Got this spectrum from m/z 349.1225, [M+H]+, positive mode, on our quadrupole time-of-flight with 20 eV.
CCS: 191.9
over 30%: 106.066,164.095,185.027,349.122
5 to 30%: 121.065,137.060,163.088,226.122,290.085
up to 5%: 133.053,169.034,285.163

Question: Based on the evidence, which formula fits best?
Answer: C17H20N2O4S
Question: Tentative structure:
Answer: CNC(=O)Cc1ccc(NS(=O)(=O)c2ccc(OC)cc2C)cc1
